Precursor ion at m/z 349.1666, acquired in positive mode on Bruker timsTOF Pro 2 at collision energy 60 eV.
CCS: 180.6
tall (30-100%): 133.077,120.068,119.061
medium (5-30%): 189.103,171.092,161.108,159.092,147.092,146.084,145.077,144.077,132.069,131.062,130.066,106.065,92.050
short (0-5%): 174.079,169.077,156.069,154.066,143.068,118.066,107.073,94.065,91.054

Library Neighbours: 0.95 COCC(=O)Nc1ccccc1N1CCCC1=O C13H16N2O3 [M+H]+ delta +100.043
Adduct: [M+H]+
Formula: C20H20N4O2
Smiles: Cc1cccc(-c2noc(CNc3ccccc3N3CCCC3=O)n2)c1
